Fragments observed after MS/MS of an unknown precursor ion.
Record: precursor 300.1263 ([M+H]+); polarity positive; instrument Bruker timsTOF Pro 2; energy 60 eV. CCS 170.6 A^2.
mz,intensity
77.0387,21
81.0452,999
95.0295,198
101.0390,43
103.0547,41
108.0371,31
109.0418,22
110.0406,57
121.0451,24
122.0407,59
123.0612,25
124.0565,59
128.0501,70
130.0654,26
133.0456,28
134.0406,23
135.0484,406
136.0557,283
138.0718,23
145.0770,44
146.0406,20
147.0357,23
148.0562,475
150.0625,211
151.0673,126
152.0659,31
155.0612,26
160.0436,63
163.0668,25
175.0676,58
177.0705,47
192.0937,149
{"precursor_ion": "C15H15FN5O+", "formula": "C15H14FN5O", "rdbe": "11", "smiles": "Cc1cc(NC(=O)Cc2ccn[nH]2)nn1-c1cccc(F)c1"}
